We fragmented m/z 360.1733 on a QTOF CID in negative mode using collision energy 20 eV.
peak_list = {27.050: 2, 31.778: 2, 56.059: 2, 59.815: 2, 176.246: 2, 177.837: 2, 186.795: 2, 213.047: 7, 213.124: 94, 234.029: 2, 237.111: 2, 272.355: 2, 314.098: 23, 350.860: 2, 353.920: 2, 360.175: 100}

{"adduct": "[M-H]-", "formula": "C19H24FN3O3", "fragments": "213.124 C10H17N2O3-, 213.047 C12H6FN2O-", "smiles": "CC(=O)NC(Cc1c[nH]c2cc(F)ccc12)C(=O)N1CCC(O)C(C)C1"}
